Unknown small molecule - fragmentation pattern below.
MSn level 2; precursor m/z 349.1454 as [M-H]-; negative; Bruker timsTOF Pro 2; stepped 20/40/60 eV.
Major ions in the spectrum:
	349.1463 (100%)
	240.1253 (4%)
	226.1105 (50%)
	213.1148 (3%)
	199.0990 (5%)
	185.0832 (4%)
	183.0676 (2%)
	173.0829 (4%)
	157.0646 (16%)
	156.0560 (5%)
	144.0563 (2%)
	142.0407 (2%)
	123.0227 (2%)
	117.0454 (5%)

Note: [M-H]- assumed; M = 349.1454 + 1.0073 = 350.1527 Da.
formula_candidates=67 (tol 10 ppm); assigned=C15H22N6O2S; error=+0.5 ppm; rdbe=8
Breaking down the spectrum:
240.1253 C13H14N5-, loss of C2H7NO2S
226.1105 C12H12N5-, loss of C3H9NO2S
199.0990 C11H11N4-, loss of C4H10N2O2S
185.0832 C10H9N4-, loss of C5H12N2O2S
Correct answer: CN(C)S(=O)(=O)N1CCN(Cc2nc(N)c3ccccc3n2)CC1 with formula C15H22N6O2S
